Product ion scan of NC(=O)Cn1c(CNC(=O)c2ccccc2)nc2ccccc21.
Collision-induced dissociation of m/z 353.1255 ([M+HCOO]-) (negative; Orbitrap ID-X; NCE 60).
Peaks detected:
41.998 1.00 = CNO-; 44.998 0.08; 102.034 0.03 = C7H4N-; 131.061 0.53 = C8H7N2-; 144.056 0.07 = C8H6N3-; 175.050 0.02; 264.113 0.08 = C16H14N3O-
